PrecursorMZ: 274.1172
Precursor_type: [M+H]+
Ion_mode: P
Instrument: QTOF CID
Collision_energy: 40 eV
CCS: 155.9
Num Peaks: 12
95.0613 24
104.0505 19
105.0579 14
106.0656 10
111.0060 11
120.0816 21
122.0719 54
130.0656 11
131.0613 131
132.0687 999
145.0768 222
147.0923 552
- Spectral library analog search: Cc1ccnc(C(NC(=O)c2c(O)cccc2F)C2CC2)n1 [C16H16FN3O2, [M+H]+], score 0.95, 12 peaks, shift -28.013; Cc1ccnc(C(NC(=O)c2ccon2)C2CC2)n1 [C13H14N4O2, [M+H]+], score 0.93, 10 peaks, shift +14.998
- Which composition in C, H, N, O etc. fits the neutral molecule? C12H14F3N3O
- What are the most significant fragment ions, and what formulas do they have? 132.0687 C8H8N2+
- Precursor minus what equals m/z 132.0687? C4H7F3NO
- Top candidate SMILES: Cc1ccnc(C(NC(=O)CC(F)(F)F)C2CC2)n1
- Identify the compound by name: N-[cyclopropyl(4-methylpyrimidin-2-yl)methyl]-3,3,3-trifluoropropanamide
